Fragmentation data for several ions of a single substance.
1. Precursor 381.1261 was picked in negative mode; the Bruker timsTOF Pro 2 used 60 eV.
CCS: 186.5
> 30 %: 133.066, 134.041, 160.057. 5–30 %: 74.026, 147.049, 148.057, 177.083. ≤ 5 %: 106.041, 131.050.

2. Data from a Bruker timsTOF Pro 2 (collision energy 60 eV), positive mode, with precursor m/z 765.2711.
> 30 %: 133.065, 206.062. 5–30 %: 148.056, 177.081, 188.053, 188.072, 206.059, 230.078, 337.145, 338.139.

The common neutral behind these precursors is 382.1334 from 381.1261 as [M-H]-; 382.1319 from 765.2711 as [2M+H]+.
formula	C21H19FN2O4
fragments	from the [M-H]- precursor, 160.057 C10H7FN-, 148.057 C9H7FN-, 134.041 C8H5FN-, 133.066 C9H9O-, 74.026 C2H4NO2-
smiles	O=C(O)C(Cc1c[nH]c2cc(F)ccc12)NC(=O)C1CCOc2ccccc21
